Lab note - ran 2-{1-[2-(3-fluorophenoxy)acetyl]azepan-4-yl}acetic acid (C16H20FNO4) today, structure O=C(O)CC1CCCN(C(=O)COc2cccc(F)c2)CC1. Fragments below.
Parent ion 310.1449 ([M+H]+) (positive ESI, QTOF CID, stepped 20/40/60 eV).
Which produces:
[(81.070,3%) C6H9+;(82.066,5%) C5H8N+;(95.030,12%) C6H4F+;(95.086,3%) C7H11+;(96.081,12%) C6H10N+;(97.045,5%) C6H6F+;(98.097,8%) C6H12N+;(110.097,3%) C7H12N+;(112.112,4%) C7H14N+;(124.113,4%) C8H14N+;(125.040,11%) C7H6FO+;(140.108,27%) C8H14NO+;(142.087,13%) C7H12NO2+;(152.108,7%);(154.123,4%) C9H16NO+;(156.102,8%) C8H14NO2+;(170.118,4%) C9H16NO2+;(264.140,100%) C15H19FNO2+;(292.135,10%) C16H19FNO3+;(310.145,78%) C16H21FNO4+]
